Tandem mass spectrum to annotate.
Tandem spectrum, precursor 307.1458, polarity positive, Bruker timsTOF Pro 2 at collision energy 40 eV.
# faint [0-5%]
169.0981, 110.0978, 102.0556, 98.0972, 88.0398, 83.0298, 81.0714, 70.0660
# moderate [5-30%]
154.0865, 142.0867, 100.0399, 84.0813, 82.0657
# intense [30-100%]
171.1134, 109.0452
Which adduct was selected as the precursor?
[M+H]+
Which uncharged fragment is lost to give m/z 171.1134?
C8H5FO
Formula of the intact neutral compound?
C16H19FN2O3
Rings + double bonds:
8
Assigned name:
3-({1-[2-(2-fluorophenyl)acetyl]pyrrolidin-3-yl}methyl)-1,3-oxazolidin-2-one
Structure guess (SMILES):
O=C(Cc1ccccc1F)N1CCC(CN2CCOC2=O)C1
